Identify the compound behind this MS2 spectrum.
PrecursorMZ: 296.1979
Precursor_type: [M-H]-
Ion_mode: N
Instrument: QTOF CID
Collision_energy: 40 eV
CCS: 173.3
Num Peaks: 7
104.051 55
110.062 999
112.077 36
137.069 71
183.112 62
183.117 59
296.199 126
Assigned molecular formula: C15H27N3O3. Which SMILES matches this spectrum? N(C(=O)CCNC(=O)C1(N2CCOCC2)CCC1)C(C)C.
